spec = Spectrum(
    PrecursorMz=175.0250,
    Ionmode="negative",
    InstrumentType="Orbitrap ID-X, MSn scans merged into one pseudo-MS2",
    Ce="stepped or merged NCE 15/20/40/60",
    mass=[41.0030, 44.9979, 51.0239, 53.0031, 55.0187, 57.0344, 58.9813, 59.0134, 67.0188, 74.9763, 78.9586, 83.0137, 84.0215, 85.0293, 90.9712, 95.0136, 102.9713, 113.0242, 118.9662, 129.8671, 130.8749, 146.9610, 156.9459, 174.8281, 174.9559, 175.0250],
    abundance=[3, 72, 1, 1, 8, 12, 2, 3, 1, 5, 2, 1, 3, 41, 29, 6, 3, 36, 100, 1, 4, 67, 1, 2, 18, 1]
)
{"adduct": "[M-H]-", "candidate_formulas": "C6H8O6 (+1.1 ppm), C7H12OS2 (-3.9 ppm)", "formula": "C6H8O6", "precursor_ion": "C6H7O6-"}
